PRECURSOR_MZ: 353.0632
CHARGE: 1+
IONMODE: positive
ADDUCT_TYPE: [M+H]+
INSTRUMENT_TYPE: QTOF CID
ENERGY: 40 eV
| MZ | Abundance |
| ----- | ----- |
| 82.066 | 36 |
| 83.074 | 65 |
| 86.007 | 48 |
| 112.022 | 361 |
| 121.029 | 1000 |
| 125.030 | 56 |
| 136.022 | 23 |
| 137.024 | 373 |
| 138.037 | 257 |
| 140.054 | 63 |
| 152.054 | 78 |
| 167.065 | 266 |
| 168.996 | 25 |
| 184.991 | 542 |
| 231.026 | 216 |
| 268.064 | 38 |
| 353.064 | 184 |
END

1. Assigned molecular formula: C15H16N2O4S2
2. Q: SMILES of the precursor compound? C1CC(c2nccs2)CN(S(=O)(=O)c2ccc3c(c2)OCO3)C1
3. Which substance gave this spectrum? 1-(1,3-dioxaindane-5-sulfonyl)-3-(1,3-thiazol-2-yl)piperidine
